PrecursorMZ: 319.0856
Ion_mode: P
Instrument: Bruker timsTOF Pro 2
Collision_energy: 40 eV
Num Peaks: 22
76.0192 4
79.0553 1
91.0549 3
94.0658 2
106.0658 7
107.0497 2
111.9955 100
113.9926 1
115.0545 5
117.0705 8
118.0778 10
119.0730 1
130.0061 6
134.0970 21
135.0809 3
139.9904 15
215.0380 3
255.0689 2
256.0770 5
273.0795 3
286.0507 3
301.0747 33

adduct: [M+H]+
candidate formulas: C16H15ClN2O3 (+3.8 ppm), C11H15FN4O4S (-4.7 ppm), C12H21Cl2FO4 (-5.6 ppm), C12H16F5O2P (-7.8 ppm), C20H15O2P (-8.3 ppm); 73 CHNOPSFCl formulas within 10 ppm
formula: C16H15ClN2O3
fragments: 301.0747 C16H14ClN2O2+, 134.0970 C9H12N+, 111.9955 C5H3ClN+
smiles: CC(C)(C(=O)O)c1ccc(NC(=O)c2ccc(Cl)cn2)cc1
